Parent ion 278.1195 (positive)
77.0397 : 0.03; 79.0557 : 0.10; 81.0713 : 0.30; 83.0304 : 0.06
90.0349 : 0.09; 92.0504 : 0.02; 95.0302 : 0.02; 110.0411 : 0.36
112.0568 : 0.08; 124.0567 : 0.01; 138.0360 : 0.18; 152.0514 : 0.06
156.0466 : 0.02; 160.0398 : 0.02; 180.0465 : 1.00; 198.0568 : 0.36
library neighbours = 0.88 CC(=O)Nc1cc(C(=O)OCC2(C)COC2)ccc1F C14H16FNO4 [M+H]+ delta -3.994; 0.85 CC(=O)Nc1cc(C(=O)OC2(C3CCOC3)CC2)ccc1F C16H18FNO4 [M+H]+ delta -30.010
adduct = [M+H-H2O]+
neutral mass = 295.1220
candidate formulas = C9H22N5O2PS (-1.3 ppm), C10H22ClN5OS (-1.9 ppm), C15H18FNO4 (+2.7 ppm), C11H17N7OS (+4.3 ppm), C13H18ClN5O (+9.5 ppm); 26 CHNOPSFCl formulas within 10 ppm
formula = C15H18FNO4
fragments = 198.0568 C9H9FNO3+; 180.0465 C9H7FNO2+; 138.0360 C7H5FNO+; 110.0411 C6H5FN+; 81.0713 C6H9+
name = (1-hydroxycyclopentyl)methyl 3-acetamido-4-fluorobenzoate
smiles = CC(=O)Nc1cc(C(=O)OCC2(O)CCCC2)ccc1F
instrument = Bruker timsTOF Pro 2
collision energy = stepped 20/40/60 eV
ccs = 163.3
